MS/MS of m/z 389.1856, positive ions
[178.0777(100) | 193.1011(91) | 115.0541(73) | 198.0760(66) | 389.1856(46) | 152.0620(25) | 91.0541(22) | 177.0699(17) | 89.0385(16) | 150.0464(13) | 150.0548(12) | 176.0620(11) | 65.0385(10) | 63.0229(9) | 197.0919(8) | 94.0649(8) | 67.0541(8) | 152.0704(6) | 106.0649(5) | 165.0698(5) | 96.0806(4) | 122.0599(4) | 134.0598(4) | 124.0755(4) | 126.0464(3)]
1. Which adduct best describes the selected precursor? [M+H]+
2. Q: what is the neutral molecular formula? C24H24N2O3
3. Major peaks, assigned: 193.1011 C15H13+; 178.0777 C14H10+; 177.0699 C14H9+; 115.0541 C9H7+; 91.0541 C7H7+
4. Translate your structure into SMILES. O=C(c1coc(C2CCOCC2)n1)N1Cc2ccccc2C(c2ccccc2)C1
5. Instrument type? Orbitrap ID-X, MSn scans merged into one pseudo-MS2
6. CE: stepped or merged NCE 20/40/45/60
